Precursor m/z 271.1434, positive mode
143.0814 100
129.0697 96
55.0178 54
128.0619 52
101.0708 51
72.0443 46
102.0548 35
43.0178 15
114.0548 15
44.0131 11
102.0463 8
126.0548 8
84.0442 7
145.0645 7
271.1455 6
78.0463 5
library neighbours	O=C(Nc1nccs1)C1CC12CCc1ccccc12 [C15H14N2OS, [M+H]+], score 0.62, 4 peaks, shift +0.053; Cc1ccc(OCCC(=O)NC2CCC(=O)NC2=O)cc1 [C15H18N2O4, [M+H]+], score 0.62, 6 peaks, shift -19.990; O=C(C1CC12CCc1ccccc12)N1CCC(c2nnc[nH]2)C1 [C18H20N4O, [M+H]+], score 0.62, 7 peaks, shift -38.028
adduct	[M+H]+
neutral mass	270.1368
formula	C16H18N2O2
fragments	143.0814 C6H11N2O2+; 129.0697 C10H9+; 55.0178 C3H3O+
smiles	CC(=O)N1CC(C(=O)N2C3CCC2c2ccccc23)C1
instrument	Orbitrap ID-X, MSn scans merged into one pseudo-MS2
collision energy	stepped or merged NCE 15/20/40/60
